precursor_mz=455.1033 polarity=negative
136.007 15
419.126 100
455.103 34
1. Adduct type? [M+Cl]-
2. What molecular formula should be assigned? C18H23F3N2O4S
3. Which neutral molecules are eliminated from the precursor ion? ClH (hydrogen chloride) to 419.126
4. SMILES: CNC(=O)CS(=O)(=O)C1CCN(C(=O)CCc2ccc(C(F)(F)F)cc2)CC1
5. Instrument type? Orbitrap ID-X
6. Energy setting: NCE 20%
